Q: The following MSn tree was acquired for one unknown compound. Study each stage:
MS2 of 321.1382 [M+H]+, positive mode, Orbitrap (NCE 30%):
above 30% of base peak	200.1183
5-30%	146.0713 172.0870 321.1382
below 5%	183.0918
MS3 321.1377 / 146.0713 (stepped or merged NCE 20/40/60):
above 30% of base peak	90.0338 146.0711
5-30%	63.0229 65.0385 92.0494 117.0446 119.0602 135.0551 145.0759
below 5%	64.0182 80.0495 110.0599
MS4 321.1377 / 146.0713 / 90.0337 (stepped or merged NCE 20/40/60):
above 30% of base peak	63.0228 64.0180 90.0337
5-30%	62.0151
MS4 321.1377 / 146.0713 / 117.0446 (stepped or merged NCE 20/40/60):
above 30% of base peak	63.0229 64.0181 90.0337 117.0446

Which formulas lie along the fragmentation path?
C15H21N4O2S+, minus C7H13NO2S gives C8H8N3+, minus C2H4N2 gives C6H4N+
C15H21N4O2S+, minus C7H13NO2S gives C8H8N3+, minus CH3N gives C7H5N2+
Question: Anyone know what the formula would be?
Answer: C15H20N4O2S
Question: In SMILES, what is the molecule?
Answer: Cc1ccc(C#N)c(N2CCCC(NS(=O)(=O)C3CC3)C2)n1
